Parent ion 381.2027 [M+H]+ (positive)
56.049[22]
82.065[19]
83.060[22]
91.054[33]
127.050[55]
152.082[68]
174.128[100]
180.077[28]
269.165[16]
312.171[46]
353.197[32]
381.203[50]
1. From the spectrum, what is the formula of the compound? C20H24N6O2
2. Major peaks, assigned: 174.128 C12H16N+; 91.054 C7H7+; 82.065 C5H8N+; 56.049 C3H6N+
3. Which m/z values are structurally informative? 91.054 = benzyl/tropylium
4. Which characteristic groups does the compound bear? amide; benzene ring; piperidine
5. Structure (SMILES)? Cc1nnc(Cn2nnc(C(=O)N3CCC(Cc4ccccc4)CC3)c2C)o1
6. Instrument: Orbitrap ID-X
7. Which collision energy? stepped or merged NCE 15/20/45/60
